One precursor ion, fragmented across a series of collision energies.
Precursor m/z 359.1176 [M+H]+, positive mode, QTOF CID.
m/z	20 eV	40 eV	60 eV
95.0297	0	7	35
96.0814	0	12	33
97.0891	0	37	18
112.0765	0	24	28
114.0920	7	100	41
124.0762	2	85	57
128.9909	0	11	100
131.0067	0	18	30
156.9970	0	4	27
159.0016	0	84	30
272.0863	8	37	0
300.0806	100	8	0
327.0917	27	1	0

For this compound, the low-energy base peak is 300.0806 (C14H16ClFNO3+) and the high-energy base peak is 128.9909 (C6H3ClF+).
Q: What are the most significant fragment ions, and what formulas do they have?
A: 327.0917 C15H17ClFN2O3+; 300.0806 C14H16ClFNO3+; 272.0863 C13H16ClFNO2+; 159.0016 C7H5ClFO+; 131.0067 C6H5ClF+; 128.9909 C6H3ClF+; 124.0762 C7H10NO+; 114.0920 C6H12NO+
Q: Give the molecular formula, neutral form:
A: C16H20ClFN2O4
Q: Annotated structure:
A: CNC(=O)C1(COC)CCCN1C(=O)COc1ccc(Cl)c(F)c1
